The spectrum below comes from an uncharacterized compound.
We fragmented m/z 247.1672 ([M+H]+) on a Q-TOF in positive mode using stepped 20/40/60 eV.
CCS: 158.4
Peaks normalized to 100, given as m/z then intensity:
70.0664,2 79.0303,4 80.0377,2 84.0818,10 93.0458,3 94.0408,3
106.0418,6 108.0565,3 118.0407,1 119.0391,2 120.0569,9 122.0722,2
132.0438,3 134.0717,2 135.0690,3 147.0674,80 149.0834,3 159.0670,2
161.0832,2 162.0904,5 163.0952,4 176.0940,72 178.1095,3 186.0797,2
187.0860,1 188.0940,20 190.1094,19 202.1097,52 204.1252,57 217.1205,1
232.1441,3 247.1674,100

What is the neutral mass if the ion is [M+H]+? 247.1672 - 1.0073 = 246.1599 Da.
6 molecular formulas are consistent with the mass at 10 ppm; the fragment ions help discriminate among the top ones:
C9H19FN6O -2.1 ppm, 40%
C12H18N6 +2.6 ppm, 95%
C11H22N2O4 +8.0 ppm, 46%
Best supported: C12H18N6, mass error +2.6 ppm, RDBE 7.
Can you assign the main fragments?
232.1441 C11H16N6+, loss of a methyl radical (CH3)
204.1252 C10H14N5+, loss of C2H5N
202.1097 C10H12N5+, loss of dimethylamine or ethylamine (C2H7N)
190.1094 C9H12N5+, loss of C3H7N
188.0940 C9H10N5+, loss of C3H9N
176.0940 C8H10N5+, loss of C4H9N
147.0674 C7H7N4+, loss of C5H12N2
132.0438 C6H4N4+, loss of C6H15N2
84.0818 C5H10N+, loss of C7H9N5
Give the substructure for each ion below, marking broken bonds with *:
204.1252 *C1CN(c2nc(C)nc3c2cnn3C)C1
202.1097 *C1CN(c2nc(C)nc3c2cnn3C)C1
190.1094 *CN(C*)c1nc(C)nc2c1cnn2C
147.0674 *c1nc(C)nc2c1cnn2C
Matched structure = 1-{1,6-dimethyl-1H-pyrazolo[3,4-d]pyrimidin-4-yl}-N,N-dimethylazetidin-3-amine, C12H18N6, C1C(N(C)C)CN1c1nc(C)nc2c1cnn2C
Similar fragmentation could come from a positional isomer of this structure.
